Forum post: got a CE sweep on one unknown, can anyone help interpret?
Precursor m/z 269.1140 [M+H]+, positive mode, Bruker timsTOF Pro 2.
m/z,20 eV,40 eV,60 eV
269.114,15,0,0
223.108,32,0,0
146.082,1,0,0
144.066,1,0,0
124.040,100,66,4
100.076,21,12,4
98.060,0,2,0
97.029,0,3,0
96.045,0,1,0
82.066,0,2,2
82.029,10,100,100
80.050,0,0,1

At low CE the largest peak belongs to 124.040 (C6H6NO2+); by high CE, 82.029 (C4H4NO+) is largest.
Question: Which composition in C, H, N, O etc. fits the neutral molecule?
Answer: C12H16N2O5
Question: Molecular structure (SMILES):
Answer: Cc1noc(C)c1C(=O)N1CCOC(C)(C(=O)O)C1
